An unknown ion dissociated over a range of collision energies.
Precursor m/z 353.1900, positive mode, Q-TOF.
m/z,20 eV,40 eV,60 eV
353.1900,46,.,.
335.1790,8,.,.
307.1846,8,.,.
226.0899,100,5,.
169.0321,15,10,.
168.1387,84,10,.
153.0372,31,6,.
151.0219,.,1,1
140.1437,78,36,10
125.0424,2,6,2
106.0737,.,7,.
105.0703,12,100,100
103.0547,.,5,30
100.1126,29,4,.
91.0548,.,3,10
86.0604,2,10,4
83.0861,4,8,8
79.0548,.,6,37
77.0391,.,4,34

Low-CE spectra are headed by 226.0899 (C11H16NO2S+); high-CE spectra are headed by 105.0703 (C8H9+).
1. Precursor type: [M+H]+
2. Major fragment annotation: 226.0899 C11H16NO2S+; 169.0321 C8H9O2S+; 168.1387 C10H18NO+; 153.0372 C8H9OS+; 140.1437 C9H18N+; 105.0703 C8H9+; 103.0547 C8H7+; 100.1126 C6H14N+
3. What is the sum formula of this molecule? C18H28N2O3S
4. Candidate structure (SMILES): Cc1ccc(C)c(S(=O)(=O)NC(C)(C)C(=O)NCC2CCCC2)c1
5. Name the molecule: N-(cyclopentylmethyl)-2-(2,5-dimethylbenzenesulfonamido)-2-methylpropanamide
